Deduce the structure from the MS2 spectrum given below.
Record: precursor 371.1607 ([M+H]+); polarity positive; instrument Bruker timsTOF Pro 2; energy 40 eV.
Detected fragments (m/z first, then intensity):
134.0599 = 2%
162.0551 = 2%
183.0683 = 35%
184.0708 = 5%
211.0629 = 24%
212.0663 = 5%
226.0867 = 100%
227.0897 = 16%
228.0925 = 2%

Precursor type [M+H]+; M(neutral) = 371.1607 - 1.0073 = 370.1534 Da.
Exam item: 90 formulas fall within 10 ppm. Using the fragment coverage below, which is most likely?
C20H22N2O5 +1.5 ppm, 99%
C13H20ClFN10 -2.9 ppm, 96%
C18H27FN2OS2 -3.9 ppm, 99%
Rather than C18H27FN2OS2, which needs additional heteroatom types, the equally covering C20H22N2O5 is selected (+1.5 ppm, RDBE 11).
Product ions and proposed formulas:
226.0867 C14H12NO2+, loss of C6H11NO3
211.0629 C13H9NO2+, loss of C7H14NO3
183.0683 C12H9NO+, loss of C8H14NO4
Cleavage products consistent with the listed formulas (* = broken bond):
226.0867 *C(=O)c1ccccc1Nc1ccc(OC)cc1
211.0629 *Oc1ccc(Nc2ccccc2C(*)=O)cc1
183.0683 *Oc1ccc(Nc2ccccc2*)cc1
Our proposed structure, COc1ccc(Nc2ccccc2C(=O)N2CCOC(CC(=O)O)C2)cc1, matches the formula C20H22N2O5.
Heads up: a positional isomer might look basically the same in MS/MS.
